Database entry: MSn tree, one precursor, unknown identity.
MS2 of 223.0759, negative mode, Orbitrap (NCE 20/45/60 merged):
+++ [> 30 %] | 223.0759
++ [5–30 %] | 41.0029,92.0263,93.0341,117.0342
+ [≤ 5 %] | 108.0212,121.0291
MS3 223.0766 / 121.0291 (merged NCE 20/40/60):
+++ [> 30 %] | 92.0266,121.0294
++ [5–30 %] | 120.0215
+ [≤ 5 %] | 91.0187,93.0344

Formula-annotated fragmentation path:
C15H11O2-, minus C8H6 gives C7H5O2-
{"adduct": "[M-H]-", "formula": "C15H12O2", "class": "Linear 1,3-diarylpropanoids / Chalcones and dihydrochalcones", "name": "4'-Hydroxychalcone", "smiles": "O=C(C=Cc1ccccc1)c1ccc(O)cc1"}
